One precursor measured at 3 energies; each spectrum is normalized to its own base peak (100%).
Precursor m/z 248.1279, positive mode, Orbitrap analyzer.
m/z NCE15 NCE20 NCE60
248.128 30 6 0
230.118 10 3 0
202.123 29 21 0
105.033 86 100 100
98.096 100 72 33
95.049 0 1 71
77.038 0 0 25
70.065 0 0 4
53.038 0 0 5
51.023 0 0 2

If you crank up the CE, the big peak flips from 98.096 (C6H12N+) to 105.033 (C7H5O+).
What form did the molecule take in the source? [M+H]+
Annotate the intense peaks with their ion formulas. 230.118 C14H16NO2+, 202.123 C13H16NO+, 105.033 C7H5O+, 98.096 C6H12N+, 95.049 C6H7O+, 77.038 C6H5+
Which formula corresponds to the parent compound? C14H17NO3
Identify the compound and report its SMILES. CC1(C(=O)O)CCCCN1C(=O)c1ccccc1
